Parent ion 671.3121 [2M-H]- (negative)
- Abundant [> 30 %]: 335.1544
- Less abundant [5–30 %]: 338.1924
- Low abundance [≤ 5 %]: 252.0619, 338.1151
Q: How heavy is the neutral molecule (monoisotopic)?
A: 336.1586
Q: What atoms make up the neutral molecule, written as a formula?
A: C19H20N4O2
Q: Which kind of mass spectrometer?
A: Bruker timsTOF Pro 2
Q: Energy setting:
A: 40 eV
